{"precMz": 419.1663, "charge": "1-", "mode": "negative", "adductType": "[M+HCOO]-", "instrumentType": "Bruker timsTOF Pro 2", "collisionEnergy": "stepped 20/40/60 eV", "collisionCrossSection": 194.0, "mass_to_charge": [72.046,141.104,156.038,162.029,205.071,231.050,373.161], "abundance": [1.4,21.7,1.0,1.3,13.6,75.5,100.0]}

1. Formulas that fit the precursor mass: C17H24F6O2 (+0.1 ppm), C15H21F3N6O2 (+0.8 ppm), C13H26F3N4O3P (-3.6 ppm); 89 CHNOPSFCl formulas within 10 ppm
2. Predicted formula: C15H21F3N6O2
3. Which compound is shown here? N3-methyl-N1-(2-{[4-(trifluoromethyl)pyrimidin-2-yl]amino}ethyl)piperidine-1,3-dicarboxamide
4. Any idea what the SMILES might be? CNC(=O)C1CCCN(C(=O)NCCNc2nccc(C(F)(F)F)n2)C1
